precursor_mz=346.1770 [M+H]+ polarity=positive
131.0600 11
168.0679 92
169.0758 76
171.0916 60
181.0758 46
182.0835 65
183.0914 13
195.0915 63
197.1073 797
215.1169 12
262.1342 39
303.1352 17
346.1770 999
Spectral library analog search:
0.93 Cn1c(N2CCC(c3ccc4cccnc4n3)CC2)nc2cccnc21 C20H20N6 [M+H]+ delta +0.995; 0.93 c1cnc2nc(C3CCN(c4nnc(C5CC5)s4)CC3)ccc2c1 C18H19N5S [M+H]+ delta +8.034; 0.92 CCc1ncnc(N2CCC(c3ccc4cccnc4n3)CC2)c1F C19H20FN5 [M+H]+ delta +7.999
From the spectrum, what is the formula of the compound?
C19H19N7
Key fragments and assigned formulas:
197.1073 C13H13N2+; 195.0915 C13H11N2+; 182.0835 C12H10N2+; 181.0758 C12H9N2+; 171.0916 C11H11N2+; 169.0758 C11H9N2+; 168.0679 C11H8N2+
SMILES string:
Cc1cc(N2CCC(c3ccc4cccnc4n3)CC2)n2ncnc2n1
Instrument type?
Orbitrap ID-X
Energy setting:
NCE 20/45/60 merged
